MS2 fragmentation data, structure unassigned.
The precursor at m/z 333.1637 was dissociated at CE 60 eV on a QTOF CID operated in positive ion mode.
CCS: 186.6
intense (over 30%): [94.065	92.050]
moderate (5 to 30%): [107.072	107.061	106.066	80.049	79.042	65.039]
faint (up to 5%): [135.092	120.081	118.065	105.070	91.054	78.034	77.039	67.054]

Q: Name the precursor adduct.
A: [M+H]+
Q: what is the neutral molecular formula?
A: C18H24N2O2S
Q: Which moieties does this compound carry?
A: secondary amine, benzene ring, pyridine
Q: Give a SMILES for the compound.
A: CC(C)(C)c1ccc(S(=O)(=O)CCNCc2cccnc2)cc1
